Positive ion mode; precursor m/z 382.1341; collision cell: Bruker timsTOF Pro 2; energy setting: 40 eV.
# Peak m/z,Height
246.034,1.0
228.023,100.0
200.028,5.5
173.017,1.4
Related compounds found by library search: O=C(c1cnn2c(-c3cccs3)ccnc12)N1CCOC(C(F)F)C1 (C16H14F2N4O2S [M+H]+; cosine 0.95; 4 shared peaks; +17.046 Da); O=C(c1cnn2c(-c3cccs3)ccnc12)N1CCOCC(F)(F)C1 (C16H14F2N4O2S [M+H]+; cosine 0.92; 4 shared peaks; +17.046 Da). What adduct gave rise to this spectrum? [M+H]+. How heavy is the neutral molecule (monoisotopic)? 381.1259. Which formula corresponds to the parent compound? C19H19N5O2S. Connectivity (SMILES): O=C(c1cnn2c(-c3cccs3)ccnc12)N1CCN(C(=O)C2CC2)CC1.
